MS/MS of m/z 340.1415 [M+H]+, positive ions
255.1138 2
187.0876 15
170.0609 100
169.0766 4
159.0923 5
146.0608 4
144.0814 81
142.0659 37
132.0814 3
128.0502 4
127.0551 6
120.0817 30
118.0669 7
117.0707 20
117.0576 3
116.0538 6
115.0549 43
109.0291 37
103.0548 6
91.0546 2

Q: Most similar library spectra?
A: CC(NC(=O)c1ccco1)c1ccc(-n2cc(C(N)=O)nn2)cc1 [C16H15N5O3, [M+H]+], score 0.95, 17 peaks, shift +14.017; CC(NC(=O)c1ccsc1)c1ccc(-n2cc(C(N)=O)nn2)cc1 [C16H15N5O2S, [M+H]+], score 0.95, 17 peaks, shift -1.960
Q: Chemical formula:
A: C17H17N5O3
Q: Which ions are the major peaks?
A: 146.0608 C9H8NO+, 132.0814 C9H10N+, 128.0502 C9H6N+, 120.0817 C8H10N+, 118.0669 C8H8N+, 117.0576 C8H7N+, 109.0291 C6H5O2+, 103.0548 C8H7+
Q: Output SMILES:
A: Cc1occc1C(=O)NC(C)c1ccc(-n2cc(C(N)=O)nn2)cc1
Q: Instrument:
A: Bruker timsTOF Pro 2
Q: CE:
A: 40 eV
Q: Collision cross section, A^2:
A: 193.0
